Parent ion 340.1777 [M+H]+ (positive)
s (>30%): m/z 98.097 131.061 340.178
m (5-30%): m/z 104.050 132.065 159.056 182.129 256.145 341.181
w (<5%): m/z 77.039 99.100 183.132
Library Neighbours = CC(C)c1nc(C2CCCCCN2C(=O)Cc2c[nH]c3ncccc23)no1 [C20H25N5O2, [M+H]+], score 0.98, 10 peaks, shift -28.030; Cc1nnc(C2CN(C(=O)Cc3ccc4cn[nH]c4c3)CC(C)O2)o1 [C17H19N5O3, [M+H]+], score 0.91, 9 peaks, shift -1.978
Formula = C18H21N5O2
Fragments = 182.129 C9H16N3O+, 131.061 C8H7N2+, 98.097 C6H12N+
Smiles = Cc1nc(C2CCCCCN2C(=O)Cc2c[nH]c3ncccc23)no1
Name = 1-[2-(5-methyl-1,2,4-oxadiazol-3-yl)azepan-1-yl]-2-{1H-pyrrolo[2,3-b]pyridin-3-yl}ethan-1-one
Instrument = Bruker timsTOF Pro 2
Collision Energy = stepped 20/40/60 eV
Ccs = 187.3
